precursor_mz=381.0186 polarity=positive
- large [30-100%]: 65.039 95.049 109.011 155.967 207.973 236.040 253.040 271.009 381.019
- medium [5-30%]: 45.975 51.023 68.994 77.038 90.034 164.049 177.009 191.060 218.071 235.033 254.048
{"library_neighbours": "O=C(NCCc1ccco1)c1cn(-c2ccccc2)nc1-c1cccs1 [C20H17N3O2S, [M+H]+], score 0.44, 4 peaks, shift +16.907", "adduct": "[M+H]+", "formula": "C16H8ClF3N4S", "diagnostic_ions": "77.038 = phenyl", "class": "Aryl thioethers", "smiles": "FC(F)(F)c1nnc2c(Sc3ccccc3)nc3ccc(Cl)cc3n12", "instrument": "Orbitrap ID-X, MSn scans merged into one pseudo-MS2", "collision_energy": "merged NCE 20/40/60"}
